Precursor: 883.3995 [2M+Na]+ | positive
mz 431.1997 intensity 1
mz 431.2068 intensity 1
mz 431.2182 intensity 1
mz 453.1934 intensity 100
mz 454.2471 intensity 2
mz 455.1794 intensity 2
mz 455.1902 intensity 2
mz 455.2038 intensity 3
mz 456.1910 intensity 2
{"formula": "C22H30N4O3S", "fragments": "453.1934 C22H30N4NaO3S+", "instrument": "Bruker timsTOF Pro 2", "collision_energy": "60 eV", "ccs": "284.8"}
